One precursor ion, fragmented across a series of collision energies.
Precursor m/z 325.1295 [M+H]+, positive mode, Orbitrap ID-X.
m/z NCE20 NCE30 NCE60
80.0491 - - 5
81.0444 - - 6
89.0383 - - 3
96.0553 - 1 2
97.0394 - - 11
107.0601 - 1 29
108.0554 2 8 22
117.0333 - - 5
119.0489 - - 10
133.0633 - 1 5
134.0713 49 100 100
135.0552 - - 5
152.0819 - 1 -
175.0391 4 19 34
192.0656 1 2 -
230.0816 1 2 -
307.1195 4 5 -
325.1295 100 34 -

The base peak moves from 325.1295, C17H17N4O3+, at the lowest energy to 134.0713, C7H8N3+, at the highest.
{"formula": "C17H16N4O3", "smiles": "COc1cccc2cc(C(=O)NC3CN(c4cnccn4)C3)oc12"}
